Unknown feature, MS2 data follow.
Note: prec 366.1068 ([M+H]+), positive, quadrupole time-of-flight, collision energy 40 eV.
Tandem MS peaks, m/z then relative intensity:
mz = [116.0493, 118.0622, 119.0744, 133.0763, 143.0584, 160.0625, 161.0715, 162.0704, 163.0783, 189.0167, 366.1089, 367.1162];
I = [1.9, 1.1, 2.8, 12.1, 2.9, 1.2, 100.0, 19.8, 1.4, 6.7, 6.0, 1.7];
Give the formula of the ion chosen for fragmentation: C17H15F3N3O3+
Fragment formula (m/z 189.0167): C8H4F3O2+
What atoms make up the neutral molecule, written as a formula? C17H14F3N3O3
Detected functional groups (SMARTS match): amide; benzene ring; imidazole; trifluoromethyl
Annotated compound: N-[1-(2-oxo-2,3-dihydro-1H-1,3-benzodiazol-5-yl)ethyl]-4-(trifluoromethoxy)benzamide
Molecular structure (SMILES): CC(NC(=O)c1ccc(OC(F)(F)F)cc1)c1ccc2[nH]c(=O)[nH]c2c1
